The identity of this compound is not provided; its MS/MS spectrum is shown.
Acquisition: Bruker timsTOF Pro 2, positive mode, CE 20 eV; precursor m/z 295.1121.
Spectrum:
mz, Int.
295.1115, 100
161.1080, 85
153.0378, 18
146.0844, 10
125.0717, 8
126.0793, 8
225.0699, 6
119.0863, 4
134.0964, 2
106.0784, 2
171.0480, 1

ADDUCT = [M+H]+
NEUTRAL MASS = 294.1038
FRAGMENTS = 225.0699 C10H13N2O2S+, 153.0378 C8H9OS+, 126.0793 C6H10N2O+, 125.0717 C6H9N2O+
FORMULA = C14H18N2O3S
RDBE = 7
NAME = 3-[(3,4-dimethylbenzenesulfonyl)methyl]-5-propyl-1,2,4-oxadiazole
SMILES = CCCc1nc(CS(=O)(=O)c2ccc(C)c(C)c2)no1
